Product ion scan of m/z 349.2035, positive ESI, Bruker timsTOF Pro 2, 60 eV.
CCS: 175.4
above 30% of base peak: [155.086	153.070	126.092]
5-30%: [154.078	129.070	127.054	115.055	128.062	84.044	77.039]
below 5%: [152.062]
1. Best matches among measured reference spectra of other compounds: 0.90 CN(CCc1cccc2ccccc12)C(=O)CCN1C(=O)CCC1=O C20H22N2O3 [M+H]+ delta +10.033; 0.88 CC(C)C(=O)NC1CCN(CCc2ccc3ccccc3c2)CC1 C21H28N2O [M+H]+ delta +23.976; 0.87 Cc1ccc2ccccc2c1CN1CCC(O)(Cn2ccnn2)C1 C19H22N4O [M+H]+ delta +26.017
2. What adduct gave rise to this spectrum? [M+H]+
3. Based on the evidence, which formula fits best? C21H24N4O
4. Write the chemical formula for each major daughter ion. 155.086 C12H11+, 154.078 C12H10+, 153.070 C12H9+, 129.070 C10H9+, 126.092 C7H12NO+
5. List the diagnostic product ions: 77.039 = phenyl
6. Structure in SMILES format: CC(c1ccc2ccccc2c1)N(C(=O)CCCn1cncn1)C1CC1
